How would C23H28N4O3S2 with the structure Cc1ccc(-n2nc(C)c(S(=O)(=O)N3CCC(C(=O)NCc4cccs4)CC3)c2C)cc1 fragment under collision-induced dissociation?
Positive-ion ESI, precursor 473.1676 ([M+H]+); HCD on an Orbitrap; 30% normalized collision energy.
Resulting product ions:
>30%: 97.010
5-30%: 187.123, 249.070, 332.143
<5%: 283.127, 287.052, 360.138
